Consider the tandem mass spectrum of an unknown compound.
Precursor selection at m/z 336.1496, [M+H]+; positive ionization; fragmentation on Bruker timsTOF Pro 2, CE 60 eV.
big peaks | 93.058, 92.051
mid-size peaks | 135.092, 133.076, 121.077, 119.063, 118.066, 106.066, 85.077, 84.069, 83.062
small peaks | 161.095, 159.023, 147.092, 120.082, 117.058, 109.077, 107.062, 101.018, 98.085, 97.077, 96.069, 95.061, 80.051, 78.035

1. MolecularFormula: C15H21N5O2S
2. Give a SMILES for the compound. Cc1nc(S(=O)(=O)N2CCN(Cc3ccccn3)CC2)cn1C
3. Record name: 1-[(1,2-dimethyl-1H-imidazol-4-yl)sulfonyl]-4-[(pyridin-2-yl)methyl]piperazine
